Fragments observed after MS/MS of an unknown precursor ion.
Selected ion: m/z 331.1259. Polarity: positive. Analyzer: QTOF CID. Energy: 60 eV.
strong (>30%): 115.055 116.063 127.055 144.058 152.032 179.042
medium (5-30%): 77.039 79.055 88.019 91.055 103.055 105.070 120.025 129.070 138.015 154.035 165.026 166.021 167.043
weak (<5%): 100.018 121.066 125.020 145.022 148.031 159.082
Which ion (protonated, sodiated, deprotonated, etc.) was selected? [M+H]+. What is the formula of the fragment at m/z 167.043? C8H5F2N2+. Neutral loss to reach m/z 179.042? C9H12O2. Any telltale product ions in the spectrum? 77.039 = phenyl. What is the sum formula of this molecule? C18H16F2N2O2. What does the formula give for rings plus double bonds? 11. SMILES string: Fc1cc(C#N)cc(F)c1N1CC(O)CC1c1cccc(OC)c1.
